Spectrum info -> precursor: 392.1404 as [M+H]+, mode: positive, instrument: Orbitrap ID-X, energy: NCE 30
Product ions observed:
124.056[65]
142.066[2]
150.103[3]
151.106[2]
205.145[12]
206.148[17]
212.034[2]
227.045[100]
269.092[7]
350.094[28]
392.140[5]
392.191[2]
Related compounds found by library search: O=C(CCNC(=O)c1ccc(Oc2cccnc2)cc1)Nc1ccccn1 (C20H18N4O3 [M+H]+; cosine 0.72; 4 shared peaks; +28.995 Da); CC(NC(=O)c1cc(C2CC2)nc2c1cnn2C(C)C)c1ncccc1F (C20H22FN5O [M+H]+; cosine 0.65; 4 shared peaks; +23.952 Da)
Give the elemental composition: C17H19ClFN7O
Losses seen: C3H6 (propene) to 350.094
Into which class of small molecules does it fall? Organoheterocyclic compounds > Diazines > Pyrimidines and pyrimidine derivatives
Write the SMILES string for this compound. CC(C)Oc1cc(Nc2nc(NC(C)c3ccc(F)cn3)ncc2Cl)[nH]n1
Known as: AZ-23
